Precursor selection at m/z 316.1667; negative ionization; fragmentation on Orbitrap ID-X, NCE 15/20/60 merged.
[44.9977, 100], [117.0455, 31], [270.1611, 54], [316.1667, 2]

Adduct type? [M+HCOO]-. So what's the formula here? C16H21N3O. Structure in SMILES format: CC1(C)CCC(NC(=O)c2ccc3cncn3c2)CC1. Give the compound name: N-(4,4-dimethylcyclohexyl)imidazo[1,5-a]pyridine-6-carboxamide.
